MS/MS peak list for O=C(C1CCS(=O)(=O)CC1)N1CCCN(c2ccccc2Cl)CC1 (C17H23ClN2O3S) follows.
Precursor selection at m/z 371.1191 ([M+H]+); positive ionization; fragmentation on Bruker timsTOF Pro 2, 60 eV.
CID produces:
major [> 30 %]: [67.055 [C5H7+] / 133.032 [C5H9O2S+] / 140.027 [C7H7ClN+] / 154.043 [C8H9ClN+]]
moderate [5–30 %]: [65.040 [C5H5+] / 69.071 [C5H9+] / 118.066 [C8H8N+] / 119.073 [C8H9N+] / 130.066 [C9H8N+] / 131.073 [C9H9N+] / 160.044 [C6H10NO2S+] / 161.027 [C6H9O3S+] / 168.058 [C9H11ClN+] / 211.100 [C11H16ClN2+]]
minor [≤ 5 %]: [84.082 [C5H10N+] / 166.043 [C9H9ClN+]]
CCS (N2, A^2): 178.3
